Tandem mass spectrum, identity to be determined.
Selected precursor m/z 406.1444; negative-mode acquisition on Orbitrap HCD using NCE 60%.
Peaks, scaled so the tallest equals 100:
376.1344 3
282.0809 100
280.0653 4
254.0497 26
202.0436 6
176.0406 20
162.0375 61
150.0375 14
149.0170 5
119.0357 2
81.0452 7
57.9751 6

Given [M-H]-, one obtains M = 406.1444 + 1.0073 = 407.1517 Da.
Neutral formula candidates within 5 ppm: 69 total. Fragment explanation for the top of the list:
C17H19F2N7O3 -0.2 ppm, 87%
C16H26FN3O6S -2.4 ppm, 96%
C20H21N7OS -2.8 ppm, 99%
Selected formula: C20H21N7OS (error -2.8 ppm, RDBE 14).
Diagnostic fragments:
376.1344 C19H18N7S-, loss of formaldehyde (CH2O)
282.0809 C14H12N5S-, loss of C6H8N2O
280.0653 C14H10N5S-, loss of C6H10N2O
254.0497 C12H8N5S-, loss of C8H12N2O
202.0436 C10H8N3S-, loss of C10H12N4O
81.0452 C4H5N2-, loss of C16H15N5OS
Bond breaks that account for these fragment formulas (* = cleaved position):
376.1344 *C(Nc1nc(-c2cnccn2)nc2sc3c(c12)CCCC3)c1cnn(C)c1
282.0809 *Nc1nc(-c2cnccn2)nc2sc3c(c12)CCCC3
280.0653 *Nc1nc(-c2cnccn2)nc2sc3c(c12)CCCC3
202.0436 *Nc1nc(*)nc2sc3c(c12)CCCC3
Annotation: Cn1cc(C(CO)Nc2nc(-c3cnccn3)nc3sc4c(c23)CCCC4)cn1, C20H21N7OS
